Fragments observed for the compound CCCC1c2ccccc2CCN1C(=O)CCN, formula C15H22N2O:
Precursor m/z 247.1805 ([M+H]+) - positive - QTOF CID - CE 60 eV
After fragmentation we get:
77.0389=38, 91.0546=814, 103.0549=48, 105.0705=91, 115.0546=999,
117.0703=874, 128.0618=59, 129.0702=206
